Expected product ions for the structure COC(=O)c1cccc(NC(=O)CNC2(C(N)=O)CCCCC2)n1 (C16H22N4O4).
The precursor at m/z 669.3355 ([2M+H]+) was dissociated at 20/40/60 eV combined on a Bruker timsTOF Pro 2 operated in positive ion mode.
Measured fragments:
# m/z	Abund	Ion
138.092	5	C8H12NO+
153.067	29	C7H9N2O2+
193.062	16	C9H9N2O3+
290.150	65	C15H20N3O3+
335.172	100	C16H23N4O4+
